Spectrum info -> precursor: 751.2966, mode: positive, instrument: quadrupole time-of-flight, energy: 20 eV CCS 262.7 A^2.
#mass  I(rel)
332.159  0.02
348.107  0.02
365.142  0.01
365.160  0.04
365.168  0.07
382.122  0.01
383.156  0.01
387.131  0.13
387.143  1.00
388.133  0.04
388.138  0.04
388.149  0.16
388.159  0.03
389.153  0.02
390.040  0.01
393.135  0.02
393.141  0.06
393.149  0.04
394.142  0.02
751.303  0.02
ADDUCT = [2M+Na]+
FORMULA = C20H20N4O3
FRAGMENTS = 387.143 C20H20N4NaO3+
RDBE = 13
